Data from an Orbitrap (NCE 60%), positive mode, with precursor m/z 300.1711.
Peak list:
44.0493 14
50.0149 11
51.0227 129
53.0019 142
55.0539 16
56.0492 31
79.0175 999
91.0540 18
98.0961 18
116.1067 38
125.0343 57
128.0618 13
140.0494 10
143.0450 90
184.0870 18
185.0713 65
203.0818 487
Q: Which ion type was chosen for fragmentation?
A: [M+H]+
Q: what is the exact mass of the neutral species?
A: 299.1634
Q: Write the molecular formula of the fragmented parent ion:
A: C17H22N3O2+
Q: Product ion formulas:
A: 203.0818 C11H11N2O2+; 185.0713 C11H9N2O+; 79.0175 C5H3O+; 53.0019 C3HO+; 51.0227 C4H3+
Q: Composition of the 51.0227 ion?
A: C4H3+
Q: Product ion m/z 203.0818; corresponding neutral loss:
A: C6H11N
Q: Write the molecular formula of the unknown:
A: C17H21N3O2
Q: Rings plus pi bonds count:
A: 9
Q: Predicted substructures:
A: amide; benzene ring; morpholine; pyrazole
Q: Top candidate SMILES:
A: CCC1CN(C(=O)c2cc(Cc3ccccc3)[nH]n2)CCO1
